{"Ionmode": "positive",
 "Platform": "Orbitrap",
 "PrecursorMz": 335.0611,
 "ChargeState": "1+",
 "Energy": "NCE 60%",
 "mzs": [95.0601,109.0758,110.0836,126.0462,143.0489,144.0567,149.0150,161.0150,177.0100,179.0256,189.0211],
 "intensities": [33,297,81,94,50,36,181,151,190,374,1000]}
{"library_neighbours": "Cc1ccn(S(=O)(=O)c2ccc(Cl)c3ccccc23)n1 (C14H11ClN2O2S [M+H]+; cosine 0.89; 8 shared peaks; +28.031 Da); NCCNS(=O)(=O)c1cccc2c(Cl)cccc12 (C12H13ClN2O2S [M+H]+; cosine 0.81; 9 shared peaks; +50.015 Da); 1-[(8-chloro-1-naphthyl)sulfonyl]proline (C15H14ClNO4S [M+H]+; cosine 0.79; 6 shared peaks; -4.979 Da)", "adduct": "[M+H]+", "formula": "C16H15ClN2O2S", "smiles": "CCc1nc(C)cn1S(=O)(=O)c1ccc(Cl)c2ccccc12", "name": "1-[(4-chloro-1-naphthyl)sulfonyl]-2-ethyl-4-methyl-1H-imidazole"}
